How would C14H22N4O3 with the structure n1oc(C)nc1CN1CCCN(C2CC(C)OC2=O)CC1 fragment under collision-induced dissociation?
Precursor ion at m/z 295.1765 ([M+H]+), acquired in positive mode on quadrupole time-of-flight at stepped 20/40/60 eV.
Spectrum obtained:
211.1447 1.00, 295.1770 0.65, 112.0997 0.52, 167.1549 0.26, 126.0554 0.20, 98.0603 0.12, 100.0394 0.11, 82.0652 0.10
CCS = 165.0
